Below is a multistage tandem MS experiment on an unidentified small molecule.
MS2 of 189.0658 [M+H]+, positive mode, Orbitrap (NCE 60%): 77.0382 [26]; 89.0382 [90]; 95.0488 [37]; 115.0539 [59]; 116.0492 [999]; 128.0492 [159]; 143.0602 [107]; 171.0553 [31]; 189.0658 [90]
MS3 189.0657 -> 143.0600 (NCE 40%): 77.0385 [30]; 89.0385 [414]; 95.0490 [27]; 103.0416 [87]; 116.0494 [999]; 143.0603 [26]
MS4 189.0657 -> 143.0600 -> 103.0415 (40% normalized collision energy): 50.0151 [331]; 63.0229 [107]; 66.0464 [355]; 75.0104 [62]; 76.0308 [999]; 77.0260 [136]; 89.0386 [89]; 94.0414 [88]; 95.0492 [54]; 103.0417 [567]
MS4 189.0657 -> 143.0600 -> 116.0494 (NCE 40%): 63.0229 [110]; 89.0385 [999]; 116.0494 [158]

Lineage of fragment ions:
C10H9N2O2+ -(CH2O2)-> C9H7N2+ -(C2H2N)-> C7H5N+
C10H9N2O2+ -(CH2O2)-> C9H7N2+ -(CHN)-> C8H6N+
Formula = C10H8N2O2
Smiles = O=C(O)c1cnc(-c2ccccc2)[nH]1
Name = 2-phenyl-1H-imidazole-4-carboxylic acid
